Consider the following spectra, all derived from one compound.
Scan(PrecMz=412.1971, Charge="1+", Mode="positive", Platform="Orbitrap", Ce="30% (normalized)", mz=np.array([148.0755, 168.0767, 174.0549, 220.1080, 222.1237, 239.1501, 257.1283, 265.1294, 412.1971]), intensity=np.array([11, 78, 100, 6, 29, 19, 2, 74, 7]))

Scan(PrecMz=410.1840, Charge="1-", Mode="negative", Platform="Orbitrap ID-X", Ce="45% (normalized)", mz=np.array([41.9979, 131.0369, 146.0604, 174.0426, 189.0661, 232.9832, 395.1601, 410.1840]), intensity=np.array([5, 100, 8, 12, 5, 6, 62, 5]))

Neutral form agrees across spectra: 411.1898 from 412.1971 as [M+H]+, 411.1913 from 410.1840 as [M-H]-.
formula: C21H25N5O4
fragments: from the [M-H]- precursor, 395.1601 C20H21N5O4-; 189.0661 C10H9N2O2-; 41.9979 CNO-
smiles: O=c1c(N2CCC(NC(=O)c3cc4ccc(OC)cc4[nH]3)CC2)cn(C)c(=O)n1C
